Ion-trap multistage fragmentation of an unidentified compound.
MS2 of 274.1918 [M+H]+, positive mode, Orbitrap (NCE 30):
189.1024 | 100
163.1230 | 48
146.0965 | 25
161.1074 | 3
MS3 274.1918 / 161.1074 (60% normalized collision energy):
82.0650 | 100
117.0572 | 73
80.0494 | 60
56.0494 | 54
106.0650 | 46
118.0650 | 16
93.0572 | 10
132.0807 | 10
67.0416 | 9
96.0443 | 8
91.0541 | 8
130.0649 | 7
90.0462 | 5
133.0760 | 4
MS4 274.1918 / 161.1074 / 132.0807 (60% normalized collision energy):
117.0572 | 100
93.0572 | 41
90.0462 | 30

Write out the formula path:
C16H24N3O+, minus C6H11NO gives C10H13N2+, minus CH3N gives C9H10N+
So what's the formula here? C16H23N3O. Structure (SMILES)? O=C(NC1CCCC1)N1CCC(c2ccccn2)CC1. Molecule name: N-cyclopentyl-4-(pyridin-2-yl)piperidine-1-carboxamide.
